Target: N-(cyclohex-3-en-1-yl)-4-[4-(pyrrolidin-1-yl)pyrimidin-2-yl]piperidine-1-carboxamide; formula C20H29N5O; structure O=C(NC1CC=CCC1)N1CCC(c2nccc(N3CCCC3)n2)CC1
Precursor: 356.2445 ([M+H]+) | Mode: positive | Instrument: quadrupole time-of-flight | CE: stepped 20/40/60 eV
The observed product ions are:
m/z=356.2451, I=771 = C20H30N5O+
m/z=259.1565, I=999 = C14H19N4O+
m/z=233.1769, I=146 = C13H21N4+
m/z=231.1613, I=50 = C13H19N4+
m/z=216.1503, I=343 = C13H18N3+
m/z=214.1350, I=33 = C13H16N3+
m/z=202.1339, I=59 = C12H16N3+
m/z=201.1263, I=42
m/z=200.1188, I=30 = C12H14N3+
m/z=190.1343, I=34 = C11H16N3+
m/z=189.1261, I=53
m/z=188.1187, I=66 = C11H14N3+
m/z=187.1115, I=34
m/z=174.1030, I=23 = C10H12N3+
m/z=160.0878, I=30 = C9H10N3+
m/z=146.0750, I=21
CCS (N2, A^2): 192.2
